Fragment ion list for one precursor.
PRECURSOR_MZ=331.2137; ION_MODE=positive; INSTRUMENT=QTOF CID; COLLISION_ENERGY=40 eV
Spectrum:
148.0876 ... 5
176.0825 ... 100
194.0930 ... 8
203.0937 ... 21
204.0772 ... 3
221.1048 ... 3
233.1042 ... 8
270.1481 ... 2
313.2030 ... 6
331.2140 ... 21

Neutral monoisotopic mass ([M+H]+): 331.2137 - 1.0073 = 330.2064 Da
10 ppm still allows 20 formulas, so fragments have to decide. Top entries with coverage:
C11H26N10S +0.5 ppm, 96%
C15H27FN4O3 -0.9 ppm, 98%
C16H31N2O3P -2.4 ppm, 100%
C18H26N4O2 +2.6 ppm, 100%
C17H31ClN2O2 -3.0 ppm, 99%
Rather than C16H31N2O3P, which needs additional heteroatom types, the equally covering C18H26N4O2 is selected (+2.6 ppm, RDBE 8).
Peak-by-peak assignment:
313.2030 C18H25N4O+, loss of water (H2O)
233.1042 C11H13N4O2+, loss of C7H14
203.0937 C10H11N4O+, loss of C8H16O
176.0825 C9H10N3O+, loss of C9H17NO
148.0876 C8H10N3+, loss of C10H17NO2
Output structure CCCC1CCCCN1C(=O)c1cc(N2CCNC(=O)C2)ccn1, formula C18H26N4O2.
